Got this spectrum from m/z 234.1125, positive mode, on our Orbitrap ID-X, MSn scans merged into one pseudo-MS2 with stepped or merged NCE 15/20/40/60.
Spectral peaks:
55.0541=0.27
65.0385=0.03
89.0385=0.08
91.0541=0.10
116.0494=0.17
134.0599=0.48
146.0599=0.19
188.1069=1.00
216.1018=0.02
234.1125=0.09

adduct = [M+H]+
neutral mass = 233.1052
precursor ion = C13H16NO3+
fragments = 188.1069 C12H14NO+; 146.0599 C9H8NO+; 134.0599 C8H8NO+; 116.0494 C8H6N+; 91.0541 C7H7+; 89.0385 C7H5+; 65.0385 C5H5+; 55.0541 C4H7+
neutral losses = CH2O2 (formic acid (or H2O + CO)) to 188.1069
diagnostic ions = 91.0541 = benzyl/tropylium
formula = C13H15NO3
rdbe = 7
class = Carboxylic acids and derivatives
np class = Alkaloids; Pseudoalkaloids; Isoindole alkaloids
groups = carboxylic acid, lactam, benzene ring
name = (2R)-3-methyl-2-(1-oxo-2,3-dihydro-1H-isoindol-2-yl)butanoic acid
smiles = CC(C)C(C(=O)O)N1Cc2ccccc2C1=O
